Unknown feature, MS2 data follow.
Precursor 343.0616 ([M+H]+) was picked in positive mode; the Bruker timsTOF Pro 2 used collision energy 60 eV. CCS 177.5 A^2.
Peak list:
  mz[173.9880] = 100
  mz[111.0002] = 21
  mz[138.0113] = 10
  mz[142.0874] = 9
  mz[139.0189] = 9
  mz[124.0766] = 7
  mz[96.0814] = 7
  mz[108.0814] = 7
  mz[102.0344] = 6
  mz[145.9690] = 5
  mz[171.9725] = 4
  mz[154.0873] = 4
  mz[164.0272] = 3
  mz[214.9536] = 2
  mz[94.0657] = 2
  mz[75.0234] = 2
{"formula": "C15H16Cl2N2O3", "smiles": "O=C(O)C1CCN(C2CCN(c3ccc(Cl)cc3Cl)C2=O)C1"}
